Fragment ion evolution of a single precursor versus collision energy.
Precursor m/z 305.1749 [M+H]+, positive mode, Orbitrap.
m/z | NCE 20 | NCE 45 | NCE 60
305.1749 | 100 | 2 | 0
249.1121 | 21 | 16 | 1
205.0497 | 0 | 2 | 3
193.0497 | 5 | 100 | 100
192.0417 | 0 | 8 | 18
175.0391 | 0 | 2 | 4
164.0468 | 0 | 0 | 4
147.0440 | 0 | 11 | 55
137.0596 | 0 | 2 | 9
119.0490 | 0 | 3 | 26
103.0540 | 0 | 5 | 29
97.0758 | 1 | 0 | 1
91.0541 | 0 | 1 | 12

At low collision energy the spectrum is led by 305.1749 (C18H25O4+); at high energy, 193.0497 (C10H9O4+) takes over.
Q: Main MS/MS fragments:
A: 249.1121 C14H17O4+; 193.0497 C10H9O4+; 192.0417 C10H8O4+; 147.0440 C9H7O2+
Q: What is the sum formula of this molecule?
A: C18H24O4
Q: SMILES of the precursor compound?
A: CCCCOc1ccc2c(C)cc(=O)oc2c1OCCCC
